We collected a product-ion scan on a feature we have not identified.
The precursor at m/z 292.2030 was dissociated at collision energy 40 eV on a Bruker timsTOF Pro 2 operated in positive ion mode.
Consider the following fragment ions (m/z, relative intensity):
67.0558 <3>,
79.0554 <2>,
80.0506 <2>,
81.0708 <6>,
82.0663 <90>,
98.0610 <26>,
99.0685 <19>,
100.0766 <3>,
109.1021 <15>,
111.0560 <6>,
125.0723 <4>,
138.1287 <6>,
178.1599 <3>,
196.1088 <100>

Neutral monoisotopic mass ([M+H]+): 292.2030 - 1.0073 = 291.1957 Da
9 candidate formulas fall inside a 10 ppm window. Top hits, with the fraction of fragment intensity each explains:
C13H26FN3O3 -0.3 ppm, 58%
C14H30NO3P -2.1 ppm, 58%
C16H25N3O2 +3.6 ppm, 99%
C11H26ClN7 +6.5 ppm, 76%
C9H22FN9O +8.9 ppm, 99%
Fragment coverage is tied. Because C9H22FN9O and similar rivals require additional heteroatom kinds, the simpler C16H25N3O2 is chosen (+3.6 ppm; RDBE 6).
Subformula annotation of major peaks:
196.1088 C9H14N3O2+, loss of C7H12
109.1021 C8H13+, loss of C8H13N3O2
99.0685 C5H9NO+, loss of C11H17N2O
98.0610 C5H8NO+, loss of C11H18N2O
82.0663 C5H8N+, loss of C11H18N2O2
These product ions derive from Cn1cc(OC2CN(CCC3=CCCCC3)CC2O)cn1, molecular formula C16H25N3O2.
